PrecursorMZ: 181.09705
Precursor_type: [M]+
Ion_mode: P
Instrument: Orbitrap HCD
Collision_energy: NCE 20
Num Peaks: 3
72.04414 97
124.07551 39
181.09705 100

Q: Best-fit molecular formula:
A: C9H13N2O2+
Q: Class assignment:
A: Methylpyridines
Q: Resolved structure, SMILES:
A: CN(C)C(=O)Oc1ccc[n+](C)c1
Q: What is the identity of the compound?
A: pyridostigmine
